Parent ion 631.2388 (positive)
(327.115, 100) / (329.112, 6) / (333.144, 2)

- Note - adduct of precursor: [2M+Na]+
- Formula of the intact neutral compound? C16H20N2O2S
- Count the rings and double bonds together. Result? 8
- Which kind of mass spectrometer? Bruker timsTOF Pro 2
- Energy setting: 40 eV
- Collision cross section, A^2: 248.3
